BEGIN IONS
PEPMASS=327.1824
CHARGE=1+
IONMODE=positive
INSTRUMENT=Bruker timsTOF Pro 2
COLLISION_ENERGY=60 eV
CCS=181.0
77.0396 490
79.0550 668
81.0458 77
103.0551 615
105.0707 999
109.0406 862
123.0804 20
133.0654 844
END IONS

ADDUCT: [M+NH4]+
FORMULA: C18H19N3O2
SMILES: Cc1ccn(C)c1C(=O)N1CCOC(c2cccc(C#N)c2)C1
